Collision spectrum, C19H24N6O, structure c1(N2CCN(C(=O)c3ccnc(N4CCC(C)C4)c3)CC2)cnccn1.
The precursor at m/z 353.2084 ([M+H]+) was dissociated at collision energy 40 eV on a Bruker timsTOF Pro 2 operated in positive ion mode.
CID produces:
84.0807 (32, C5H10N+), 133.0403 (92, C7H5N2O+), 134.0973 (382), 144.0812 (35, C10H10N+), 146.0843 (104, C9H10N2+), 159.0920 (37, C10H11N2+), 161.1081 (999, C10H13N2+), 189.1028 (547, C11H13N2O+), 191.1156 (39), 232.1449 (49, C13H18N3O+), 297.1463 (33, C15H17N6O+), 353.2083 (159, C19H25N6O+)
CCS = 194.8
